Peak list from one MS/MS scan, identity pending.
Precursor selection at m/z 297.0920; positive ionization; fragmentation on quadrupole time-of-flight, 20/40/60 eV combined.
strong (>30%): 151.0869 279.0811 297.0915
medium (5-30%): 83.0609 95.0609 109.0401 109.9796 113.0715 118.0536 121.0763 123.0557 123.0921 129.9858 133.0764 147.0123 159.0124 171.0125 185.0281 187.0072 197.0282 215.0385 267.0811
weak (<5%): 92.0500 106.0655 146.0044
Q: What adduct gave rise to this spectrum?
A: [M+H]+
Q: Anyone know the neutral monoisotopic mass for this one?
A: 296.0840
Q: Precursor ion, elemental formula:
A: C13H15ClFN4O+
Q: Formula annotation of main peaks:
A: 279.0811 C13H13ClFN4+; 267.0811 C12H13ClFN4+; 215.0385 C9H9ClFN2O+; 151.0869 C8H11N2O+; 133.0764 C8H9N2+; 129.9858 C5H2ClFN+; 95.0609 C5H7N2+; 83.0609 C4H7N2+
Q: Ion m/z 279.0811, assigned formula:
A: C13H13ClFN4+
Q: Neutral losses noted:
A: H2O (water) to 279.0811; CH2O (formaldehyde) to 267.0811
Q: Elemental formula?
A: C13H14ClFN4O
Q: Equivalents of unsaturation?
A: 8
Q: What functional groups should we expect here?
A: aniline nitrogen, pyridine, pyrazole, aryl fluoride, aryl chloride
Q: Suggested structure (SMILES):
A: Cn1nccc1C1OCCC1Nc1ncc(Cl)cc1F
